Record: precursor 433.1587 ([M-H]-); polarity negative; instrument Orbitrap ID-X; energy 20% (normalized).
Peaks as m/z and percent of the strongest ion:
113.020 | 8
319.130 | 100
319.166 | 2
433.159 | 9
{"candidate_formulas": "C23H28F2N2S2 (-0.5 ppm), C26H19FN6 (+1.0 ppm), C23H20F2N6O (-1.6 ppm), C16H34O9S2 (+3.6 ppm), C17H33ClF2N2O2S2 (+4.5 ppm); 98 CHNOPSFCl formulas within 5 ppm", "formula": "C23H20F2N6O", "fragments": "113.020 C6H3F2-", "smiles": "Cc1nn(-c2ccc(Nc3ccc(NC(=O)c4c(F)cccc4F)cc3)nn2)c(C)c1C"}
